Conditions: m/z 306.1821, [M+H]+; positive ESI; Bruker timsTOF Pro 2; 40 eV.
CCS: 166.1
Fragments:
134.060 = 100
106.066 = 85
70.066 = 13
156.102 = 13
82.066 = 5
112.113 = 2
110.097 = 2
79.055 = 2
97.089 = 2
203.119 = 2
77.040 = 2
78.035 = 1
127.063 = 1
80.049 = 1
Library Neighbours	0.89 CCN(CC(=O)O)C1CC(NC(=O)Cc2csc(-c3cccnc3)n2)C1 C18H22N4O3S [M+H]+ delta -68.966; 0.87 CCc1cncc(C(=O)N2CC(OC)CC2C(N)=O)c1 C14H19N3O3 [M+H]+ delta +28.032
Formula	C16H23N3O3
Fragments	156.102 C8H14NO2+, 134.060 C8H8NO+, 106.066 C7H8N+, 82.066 C5H8N+, 70.066 C4H8N+
Smiles	c1(CCC(=O)NC2CC(N(CC)CC(=O)O)C2)ccncc1
